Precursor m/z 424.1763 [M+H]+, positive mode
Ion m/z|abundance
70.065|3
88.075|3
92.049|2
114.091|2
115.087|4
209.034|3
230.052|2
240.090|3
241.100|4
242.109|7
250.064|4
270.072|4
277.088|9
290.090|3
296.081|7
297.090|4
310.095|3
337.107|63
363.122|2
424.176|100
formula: C20H21F4N5O
fragments: 337.107 C16H13F4N4+, 115.087 C5H11N2O+, 88.075 C4H10NO+
groups: alcohol; tertiary amine; benzene ring; piperazine; pyrazole; pyrimidine; trifluoromethyl
smiles: Cc1cc(N2CCN(CCO)CC2)n2nc(C(F)(F)F)c(-c3ccc(F)cc3)c2n1
instrument: Bruker timsTOF Pro 2
collision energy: 20/40/60 eV combined
ccs: 196.5
